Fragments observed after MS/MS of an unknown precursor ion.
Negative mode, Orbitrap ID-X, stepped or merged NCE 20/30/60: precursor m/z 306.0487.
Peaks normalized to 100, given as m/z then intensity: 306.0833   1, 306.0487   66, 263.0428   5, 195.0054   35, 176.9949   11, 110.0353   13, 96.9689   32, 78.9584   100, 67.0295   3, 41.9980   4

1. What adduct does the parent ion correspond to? [M-H]-
2. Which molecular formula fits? C9H14N3O7P
3. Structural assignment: Nc1ccn(C2CC(O)C(COP(=O)(O)O)O2)c(=O)n1
4. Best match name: [(2R,3S,5R)-3-hydroxy-5-(2-hydroxy-4-iminopyrimidin-1-yl)oxolan-2-yl]methyl dihydrogen phosphate
5. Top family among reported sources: Enterobacteriaceae
